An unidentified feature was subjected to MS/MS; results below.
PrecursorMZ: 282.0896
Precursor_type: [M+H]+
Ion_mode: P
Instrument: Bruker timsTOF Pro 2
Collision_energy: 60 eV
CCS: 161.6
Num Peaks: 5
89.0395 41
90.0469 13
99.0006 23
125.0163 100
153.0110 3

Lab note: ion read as [M+H]+, so M = 282.0896 - 1.0073 = 281.0823 Da.
At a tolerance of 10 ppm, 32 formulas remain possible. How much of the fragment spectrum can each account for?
C9H13F2N3O5 0.0 ppm, 100%
C14H16ClNO3 +1.6 ppm, 100%
C13H16NO4P +2.2 ppm, 100%
Same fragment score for C14H16ClNO3 and C9H13F2N3O5; reported formula C14H16ClNO3 (error +1.6 ppm, RDBE 7).
Major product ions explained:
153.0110 C8H6ClO+, loss of C6H11NO2
125.0163 C7H6Cl+, loss of C7H11NO3; chlorobenzyl
90.0469 C7H6+, loss of C7H11ClNO3
89.0395 C7H5+, loss of C7H12ClNO3
These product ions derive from Cc1c(Cl)cccc1C(=O)N(CC(=O)O)CC1CC1, molecular formula C14H16ClNO3.
